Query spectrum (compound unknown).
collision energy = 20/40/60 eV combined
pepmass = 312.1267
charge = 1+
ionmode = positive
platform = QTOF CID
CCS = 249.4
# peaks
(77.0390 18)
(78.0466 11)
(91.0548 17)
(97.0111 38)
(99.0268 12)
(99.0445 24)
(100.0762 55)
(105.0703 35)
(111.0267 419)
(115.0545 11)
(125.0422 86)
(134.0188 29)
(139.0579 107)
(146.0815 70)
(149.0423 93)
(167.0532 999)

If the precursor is [M+H]+, then M = 312.1267 - 1.0073 = 311.1194 Da.
Entry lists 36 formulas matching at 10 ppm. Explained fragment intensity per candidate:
C15H21NO4S +0.9 ppm, 100%
C13H18FN5OS -7.0 ppm, 95%
C15H22ClN3S -9.2 ppm, 93%
C11H17N7O2S +9.6 ppm, 97%
Best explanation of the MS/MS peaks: C15H21NO4S (+0.9 ppm, RDBE 6).
Candidate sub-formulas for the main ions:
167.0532 C9H11OS+, loss of C6H11NO3
149.0423 C9H9S+, loss of C6H13NO4
139.0579 C8H11S+, loss of C7H11NO4
125.0422 C7H9S+, loss of C8H13NO4
111.0267 C6H7S+, loss of C9H15NO4
Fragments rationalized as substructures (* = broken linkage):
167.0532 *C(=O)CCCc1ccc(C)s1
139.0579 *CCCc1ccc(C)s1
125.0422 *CCc1ccc(C)s1
111.0267 *Cc1ccc(C)s1
Verdict: Cc1ccc(CCCC(=O)NC2(C(=O)O)CCOCC2)s1 (formula C15H21NO4S).
Caveat: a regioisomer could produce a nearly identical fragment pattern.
